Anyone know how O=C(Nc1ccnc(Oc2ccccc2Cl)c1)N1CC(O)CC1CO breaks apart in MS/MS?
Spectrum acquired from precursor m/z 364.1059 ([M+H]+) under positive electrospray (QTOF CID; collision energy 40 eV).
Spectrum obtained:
• mass=100.076, height=2 C5H10NO+
• mass=118.087, height=6 C5H12NO2+
• mass=119.024, height=6 C6H3N2O+
• mass=211.051, height=11 C12H7N2O2+
• mass=221.049, height=14 C11H10ClN2O+
• mass=222.042, height=4
• mass=247.028, height=100 C12H8ClN2O2+
